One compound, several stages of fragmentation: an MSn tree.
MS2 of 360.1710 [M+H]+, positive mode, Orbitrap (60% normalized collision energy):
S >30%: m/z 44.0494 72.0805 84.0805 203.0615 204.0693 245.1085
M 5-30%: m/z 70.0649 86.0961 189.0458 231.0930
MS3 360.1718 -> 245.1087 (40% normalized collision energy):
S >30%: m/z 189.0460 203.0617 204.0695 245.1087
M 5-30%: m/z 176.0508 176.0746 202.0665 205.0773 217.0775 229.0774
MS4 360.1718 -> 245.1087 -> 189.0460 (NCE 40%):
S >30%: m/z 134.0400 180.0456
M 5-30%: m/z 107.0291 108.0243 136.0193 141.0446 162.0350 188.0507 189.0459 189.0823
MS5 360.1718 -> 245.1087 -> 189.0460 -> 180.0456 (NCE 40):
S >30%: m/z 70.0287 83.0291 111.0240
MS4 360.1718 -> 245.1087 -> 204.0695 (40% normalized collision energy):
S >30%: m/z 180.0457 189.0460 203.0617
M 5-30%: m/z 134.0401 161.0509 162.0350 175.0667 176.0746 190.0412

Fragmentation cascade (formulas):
C19H23FN3O3+ -(C5H9NO2)-> C14H14FN2O+ -(C4H8)-> C10H6FN2O+
C19H23FN3O3+ -(C5H9NO2)-> C14H14FN2O+ -(C3H5)-> C11H9FN2O+
Provide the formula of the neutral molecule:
C19H22FN3O3
Is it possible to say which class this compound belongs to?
Quinoline carboxylic acids
What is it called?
Enrofloxacin
Top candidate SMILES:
CCN1CCN(c2cc3c(cc2F)c(=O)c(C(=O)O)cn3C2CC2)CC1
